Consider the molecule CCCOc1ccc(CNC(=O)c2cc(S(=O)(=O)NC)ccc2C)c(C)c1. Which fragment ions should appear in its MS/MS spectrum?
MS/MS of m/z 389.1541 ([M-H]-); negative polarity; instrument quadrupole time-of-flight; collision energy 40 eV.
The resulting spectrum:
large (> 30 %): 93.9976 | medium (5–30 %): 227.0487 184.0427 | small (≤ 5 %): 107.0493 64.9724 63.9624
Collision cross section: 198.8
